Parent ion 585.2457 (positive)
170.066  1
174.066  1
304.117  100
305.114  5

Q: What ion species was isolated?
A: [2M+Na]+
Q: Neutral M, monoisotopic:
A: 281.1277
Q: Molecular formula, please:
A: C15H15N5O
Q: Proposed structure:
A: Cc1cc(C)n2ncc(C(=O)Nc3ncccc3C)c2n1
Q: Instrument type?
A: Bruker timsTOF Pro 2
Q: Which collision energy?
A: 60 eV
Q: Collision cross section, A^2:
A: 249.2
